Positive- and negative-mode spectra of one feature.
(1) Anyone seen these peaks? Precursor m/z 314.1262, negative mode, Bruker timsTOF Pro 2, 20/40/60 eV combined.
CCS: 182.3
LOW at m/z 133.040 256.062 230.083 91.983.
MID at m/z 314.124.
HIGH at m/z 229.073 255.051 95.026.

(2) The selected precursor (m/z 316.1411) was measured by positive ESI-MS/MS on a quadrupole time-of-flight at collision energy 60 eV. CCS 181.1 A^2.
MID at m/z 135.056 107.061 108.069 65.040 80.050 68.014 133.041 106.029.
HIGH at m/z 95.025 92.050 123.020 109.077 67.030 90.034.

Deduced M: 315.1335 from 314.1262 as [M-H]-; 315.1338 from 316.1411 as [M+H]+.
formula	C15H17N5O3
fragments	from the [M-H]- precursor, 255.051 C12H7N4O3-; 229.073 C11H9N4O2-; 133.040 C7H5N2O-; 95.026 C4H3N2O-
smiles	CC(C)NC(=O)Nc1cccc(NC(=O)c2ccc(=O)[nH]n2)c1
